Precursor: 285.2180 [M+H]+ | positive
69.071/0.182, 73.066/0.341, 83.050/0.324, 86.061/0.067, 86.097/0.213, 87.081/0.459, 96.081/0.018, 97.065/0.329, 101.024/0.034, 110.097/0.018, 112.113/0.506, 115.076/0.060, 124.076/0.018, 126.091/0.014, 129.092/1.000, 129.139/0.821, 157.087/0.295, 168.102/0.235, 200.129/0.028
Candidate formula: C15H28N2O3
Top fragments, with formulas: 157.087 C8H13O3+, 129.139 C7H17N2+, 129.092 C7H13O2+, 112.113 C7H14N+, 97.065 C6H9O+, 87.081 C5H11O+, 83.050 C5H7O+, 73.066 C4H9O+
Identify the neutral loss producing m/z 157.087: C7H16N2
What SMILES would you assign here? COC(=O)CC(C)(C)CC(=O)N1CCN(C)CC1(C)C
Instrument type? Bruker timsTOF Pro 2
Collision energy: 40 eV
CCS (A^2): 162.3
